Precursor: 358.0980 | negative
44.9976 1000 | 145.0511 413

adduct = [M+HCOO]-
neutral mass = 313.0997
formula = C15H15N5OS
rdbe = 11
smiles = O=C(Cc1ccsc1)NCCn1ccc(-c2cnccn2)n1
instrument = Orbitrap ID-X
collision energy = NCE 60
